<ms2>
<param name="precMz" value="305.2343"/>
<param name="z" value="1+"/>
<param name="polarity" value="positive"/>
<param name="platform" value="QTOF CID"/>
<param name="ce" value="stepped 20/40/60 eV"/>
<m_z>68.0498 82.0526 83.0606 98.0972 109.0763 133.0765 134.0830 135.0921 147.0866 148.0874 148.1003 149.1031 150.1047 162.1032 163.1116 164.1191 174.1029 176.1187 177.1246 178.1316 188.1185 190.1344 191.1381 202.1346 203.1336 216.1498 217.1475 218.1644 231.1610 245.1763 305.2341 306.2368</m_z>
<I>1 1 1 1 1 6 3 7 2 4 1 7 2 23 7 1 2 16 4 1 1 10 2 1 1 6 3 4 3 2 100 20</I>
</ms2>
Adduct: [M+H]+
Formula: C17H28N4O
Name: 1-[4-(2-cyclopropyl-6-methylpyrimidin-4-yl)-2-methylpiperazin-1-yl]-2-methylpropan-2-ol
Smiles: Cc1cc(N2CCN(CC(C)(C)O)C(C)C2)nc(C2CC2)n1
